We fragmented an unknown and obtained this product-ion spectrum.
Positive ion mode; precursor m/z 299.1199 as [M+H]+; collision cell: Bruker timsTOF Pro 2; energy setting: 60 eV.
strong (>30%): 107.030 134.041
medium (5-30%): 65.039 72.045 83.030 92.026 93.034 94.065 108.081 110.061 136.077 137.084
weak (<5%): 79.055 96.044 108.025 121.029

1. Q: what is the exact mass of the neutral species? 298.1118
2. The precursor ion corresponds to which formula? C17H16FN2O2+
3. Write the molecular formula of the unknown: C17H15FN2O2
4. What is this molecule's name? 4-[(2-cyano-4-fluorophenyl)methoxy]-N,N-dimethylbenzamide
5. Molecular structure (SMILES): C(=O)(c1ccc(OCc2ccc(F)cc2C#N)cc1)N(C)C
